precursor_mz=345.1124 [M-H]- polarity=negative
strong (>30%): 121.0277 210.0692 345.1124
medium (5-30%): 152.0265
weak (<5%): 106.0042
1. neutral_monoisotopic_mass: 346.1197
2. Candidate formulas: C17H19ClN4O2 (+0.1 ppm), C11H23FN2O7S (-3.8 ppm), C15H20F2N2O3S (+9.8 ppm); 87 CHNOPSFCl formulas within 10 ppm
3. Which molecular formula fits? C17H19ClN4O2
4. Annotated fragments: 210.0692 C11H13ClNO-; 152.0265 C8H7ClN-; 106.0042 C4N3O-
5. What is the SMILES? Cc1nc(C#N)c(NCC(c2ccccc2Cl)N2CCOCC2)o1
6. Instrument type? Bruker timsTOF Pro 2
7. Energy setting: 20 eV
8. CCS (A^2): 184.5
